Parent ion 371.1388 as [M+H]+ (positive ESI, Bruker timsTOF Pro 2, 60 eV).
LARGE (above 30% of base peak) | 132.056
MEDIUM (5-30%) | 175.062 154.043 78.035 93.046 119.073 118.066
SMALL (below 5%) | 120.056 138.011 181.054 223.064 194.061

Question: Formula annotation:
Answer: C18H19ClN6O
Question: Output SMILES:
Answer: O=C(NCc1nnc2ccccn12)N1CCN(c2ccccc2Cl)CC1
Question: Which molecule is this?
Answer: 4-(2-chlorophenyl)-N-({[1,2,4]triazolo[4,3-a]pyridin-3-yl}methyl)piperazine-1-carboxamide
